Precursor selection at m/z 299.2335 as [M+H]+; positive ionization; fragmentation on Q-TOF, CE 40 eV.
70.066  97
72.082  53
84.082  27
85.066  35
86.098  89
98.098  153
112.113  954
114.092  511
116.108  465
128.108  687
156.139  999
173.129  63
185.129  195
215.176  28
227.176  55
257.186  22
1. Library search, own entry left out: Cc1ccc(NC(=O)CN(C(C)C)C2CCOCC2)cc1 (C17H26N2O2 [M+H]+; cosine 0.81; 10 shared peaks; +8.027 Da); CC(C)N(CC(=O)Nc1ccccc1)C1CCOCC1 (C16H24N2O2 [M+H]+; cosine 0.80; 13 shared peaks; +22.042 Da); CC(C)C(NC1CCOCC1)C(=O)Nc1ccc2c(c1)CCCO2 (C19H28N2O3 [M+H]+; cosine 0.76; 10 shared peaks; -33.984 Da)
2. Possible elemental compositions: C16H30N2O3 (+1.9 ppm), C14H27FN6 (-6.4 ppm), C9H27FN8O2 (+7.1 ppm), C16H30F4 (-7.2 ppm)
3. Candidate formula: C16H30N2O3
4. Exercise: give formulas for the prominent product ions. 156.139 C9H18NO+, 128.108 C7H14NO+, 112.113 C7H14N+
5. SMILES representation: CC1CN(C(=O)CN(C(C)C)C2CCOCC2)CC(C)O1
